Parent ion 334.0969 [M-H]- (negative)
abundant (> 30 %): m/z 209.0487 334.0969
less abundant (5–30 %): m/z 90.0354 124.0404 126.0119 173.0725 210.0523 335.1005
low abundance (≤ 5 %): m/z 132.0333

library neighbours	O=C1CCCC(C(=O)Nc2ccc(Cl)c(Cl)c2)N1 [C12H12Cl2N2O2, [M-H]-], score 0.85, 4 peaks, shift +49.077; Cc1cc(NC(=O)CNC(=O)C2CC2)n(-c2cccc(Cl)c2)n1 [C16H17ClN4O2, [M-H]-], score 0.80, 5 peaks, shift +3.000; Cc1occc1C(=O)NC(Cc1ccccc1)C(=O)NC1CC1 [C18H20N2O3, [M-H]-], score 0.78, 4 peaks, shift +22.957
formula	C16H18ClN3O3
fragments	209.0487 C10H10ClN2O-; 173.0725 C10H9N2O-; 126.0119 C6H5ClN-
smiles	O=C(CNC(=O)C1CC1)Nc1ccc(C(=O)NC2CC2)c(Cl)c1
instrument	Bruker timsTOF Pro 2
collision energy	20/40/60 eV combined
ccs	189.5
